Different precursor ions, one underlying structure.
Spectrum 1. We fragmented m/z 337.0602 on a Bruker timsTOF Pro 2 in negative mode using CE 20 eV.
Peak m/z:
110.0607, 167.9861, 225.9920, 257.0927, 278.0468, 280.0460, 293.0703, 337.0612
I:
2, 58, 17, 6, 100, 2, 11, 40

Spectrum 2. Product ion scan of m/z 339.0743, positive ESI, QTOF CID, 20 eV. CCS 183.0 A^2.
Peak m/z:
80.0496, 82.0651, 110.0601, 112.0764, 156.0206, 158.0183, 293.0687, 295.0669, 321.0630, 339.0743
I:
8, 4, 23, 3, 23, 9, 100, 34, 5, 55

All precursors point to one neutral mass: 338.0675 from 337.0602 as [M-H]-, 338.0670 from 339.0743 as [M+H]+.
1. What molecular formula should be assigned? C15H15ClN2O5
2. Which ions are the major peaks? from the [M+H]+ precursor, 321.0630 C15H14ClN2O4+; 293.0687 C14H14ClN2O3+; 156.0206 C7H7ClNO+; 110.0601 C6H8NO+; 80.0496 C5H6N+
3. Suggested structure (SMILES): N#CC1(C(=O)Nc2ccc(OCC(=O)O)c(Cl)c2)CCOCC1
4. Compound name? 2-[2-chloro-4-(4-cyanooxane-4-amido)phenoxy]acetic acid
